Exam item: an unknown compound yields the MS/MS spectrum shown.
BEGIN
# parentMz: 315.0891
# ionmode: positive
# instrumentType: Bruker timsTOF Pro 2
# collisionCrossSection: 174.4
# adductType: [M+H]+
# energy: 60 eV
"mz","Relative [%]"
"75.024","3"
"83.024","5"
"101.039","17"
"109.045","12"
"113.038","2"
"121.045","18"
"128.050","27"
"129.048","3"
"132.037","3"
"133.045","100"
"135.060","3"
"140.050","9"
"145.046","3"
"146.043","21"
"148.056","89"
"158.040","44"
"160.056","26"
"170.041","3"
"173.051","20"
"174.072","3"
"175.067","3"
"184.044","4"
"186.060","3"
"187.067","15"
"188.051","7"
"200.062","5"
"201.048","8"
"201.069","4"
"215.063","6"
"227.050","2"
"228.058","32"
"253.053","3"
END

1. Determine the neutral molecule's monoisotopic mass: 314.0815
2. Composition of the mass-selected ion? C15H12FN4O3+
3. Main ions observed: 253.053 C13H6FN4O+; 121.045 C8H6F+; 109.045 C7H6F+; 101.039 C8H5+
4. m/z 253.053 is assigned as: C13H6FN4O+
5. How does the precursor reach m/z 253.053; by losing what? C2H6O2
6. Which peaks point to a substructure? 109.045 = fluorobenzyl
7. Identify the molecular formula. C15H11FN4O3
8. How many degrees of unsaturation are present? 12
9. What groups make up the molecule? phenol, benzene ring, pyrimidine, aryl fluoride
10. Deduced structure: Cn1c(=O)[nH]c(=O)c2nc(C=Cc3ccc(F)cc3)c(O)nc21
11. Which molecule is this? 6-[2-(4-fluorophenyl)ethenyl]-7-hydroxy-1-methyl-1,2,3,4-tetrahydropteridine-2,4-dione
